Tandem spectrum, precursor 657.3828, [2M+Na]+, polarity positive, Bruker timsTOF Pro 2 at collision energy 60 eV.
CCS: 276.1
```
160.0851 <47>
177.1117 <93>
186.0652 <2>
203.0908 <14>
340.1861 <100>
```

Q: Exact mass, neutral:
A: 317.1964
Q: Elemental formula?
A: C15H23N7O
Q: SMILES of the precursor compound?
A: C1C(C)C1c1cc(NC(=O)Nc2ccn(CCN(C)C)n2)[nH]n1
Q: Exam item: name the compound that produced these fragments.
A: 1-{1-[2-(dimethylamino)ethyl]-1H-pyrazol-3-yl}-3-[3-(2-methylcyclopropyl)-1H-pyrazol-5-yl]urea
